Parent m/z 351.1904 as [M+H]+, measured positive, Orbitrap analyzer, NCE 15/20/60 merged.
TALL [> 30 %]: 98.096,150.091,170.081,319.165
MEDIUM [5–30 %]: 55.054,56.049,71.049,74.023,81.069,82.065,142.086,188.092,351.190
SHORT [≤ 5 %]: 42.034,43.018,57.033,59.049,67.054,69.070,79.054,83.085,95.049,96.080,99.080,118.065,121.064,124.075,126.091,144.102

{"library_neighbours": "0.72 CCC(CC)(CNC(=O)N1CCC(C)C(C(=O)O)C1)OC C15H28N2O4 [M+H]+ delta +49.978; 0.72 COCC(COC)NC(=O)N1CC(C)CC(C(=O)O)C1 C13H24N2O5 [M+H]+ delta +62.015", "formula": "C18H26N2O5", "precursor_ion": "C18H27N2O5+", "neutral_losses": "CH4O (methanol) to 319.165", "rdbe": "7", "smiles": "COc1cccc(C(CNC(=O)N2CCC(C)(C(=O)O)CC2)OC)c1"}
